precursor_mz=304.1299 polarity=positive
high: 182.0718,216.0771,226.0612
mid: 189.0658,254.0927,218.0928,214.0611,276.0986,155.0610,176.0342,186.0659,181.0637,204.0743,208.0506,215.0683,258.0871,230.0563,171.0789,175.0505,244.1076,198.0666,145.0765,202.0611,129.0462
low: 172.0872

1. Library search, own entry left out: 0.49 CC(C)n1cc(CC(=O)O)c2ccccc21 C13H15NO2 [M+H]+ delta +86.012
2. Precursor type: [M+H]+
3. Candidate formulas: C15H17N3O4 (+2.4 ppm), C15H17F4NO (-6.6 ppm), C12H21N3O4S (-8.8 ppm); 36 CHNOPSFCl formulas within 10 ppm
4. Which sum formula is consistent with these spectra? C15H17N3O4
5. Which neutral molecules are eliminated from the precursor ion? C2H4 (ethylene) to 276.0986
6. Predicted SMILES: CCOC(=O)c1ccc(-n2ccnc2)c(NC(=O)COC)c1
7. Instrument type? Bruker timsTOF Pro 2
8. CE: 40 eV
9. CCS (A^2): 174.9
